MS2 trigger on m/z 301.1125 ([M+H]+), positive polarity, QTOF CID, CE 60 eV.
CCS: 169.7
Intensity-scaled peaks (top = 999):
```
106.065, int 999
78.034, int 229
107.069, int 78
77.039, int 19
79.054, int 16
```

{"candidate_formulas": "C15H22ClO2P (+2.1 ppm), C15H16N4OS (+2.5 ppm), C12H22F2O2S2 (+7.6 ppm); 43 CHNOPSFCl formulas within 10 ppm", "formula": "C15H16N4OS", "precursor_ion": "C15H17N4OS+", "fragments": "106.065 C7H8N+, 78.034 C5H4N+", "smiles": "CC(c1ccccn1)N(C)Cc1nnc(-c2cccs2)o1"}
